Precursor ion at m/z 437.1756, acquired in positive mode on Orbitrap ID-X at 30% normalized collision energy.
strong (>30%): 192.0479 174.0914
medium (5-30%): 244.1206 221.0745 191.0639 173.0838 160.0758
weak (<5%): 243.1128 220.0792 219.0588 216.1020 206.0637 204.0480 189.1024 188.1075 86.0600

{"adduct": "[M+H]+", "formula": "C22H24N6O2S", "class": "Azoles / Tetrazoles", "smiles": "C(C)(Sc1nnnn1-c1cccc(C)c1)C(=O)NCCc1c[nH]c2cc(OC)ccc12"}
